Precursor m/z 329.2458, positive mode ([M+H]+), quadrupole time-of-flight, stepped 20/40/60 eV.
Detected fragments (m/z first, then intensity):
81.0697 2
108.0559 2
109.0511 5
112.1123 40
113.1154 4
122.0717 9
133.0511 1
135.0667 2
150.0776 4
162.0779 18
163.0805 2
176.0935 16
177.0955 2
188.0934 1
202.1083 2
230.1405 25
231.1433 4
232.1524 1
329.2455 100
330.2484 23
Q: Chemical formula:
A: C18H28N6
Q: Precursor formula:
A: C18H29N6+
Q: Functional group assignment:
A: tertiary amine, piperidine, pyrimidine
Q: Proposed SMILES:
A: Cc1cc(N2CCCC(CN3CCCCCC3)C2)n2ncnc2n1
